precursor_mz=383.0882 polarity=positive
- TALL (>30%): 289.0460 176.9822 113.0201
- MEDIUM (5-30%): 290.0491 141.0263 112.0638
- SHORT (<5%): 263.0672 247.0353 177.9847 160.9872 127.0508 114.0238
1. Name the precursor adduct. [M+H]+
2. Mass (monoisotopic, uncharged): 382.0799
3. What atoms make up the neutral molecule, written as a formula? C17H16F2N2O4S
4. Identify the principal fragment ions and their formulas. 289.0460 C11H11F2N2O3S+; 263.0672 C10H13F2N2O2S+; 176.9822 C6H3F2O2S+; 113.0201 C6H3F2+; 112.0638 C5H8N2O+
5. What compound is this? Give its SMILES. O=C(Oc1ccccc1)N1CCN(S(=O)(=O)c2ccc(F)c(F)c2)CC1
6. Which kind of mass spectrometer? Bruker timsTOF Pro 2
7. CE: stepped 20/40/60 eV
8. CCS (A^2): 183.9
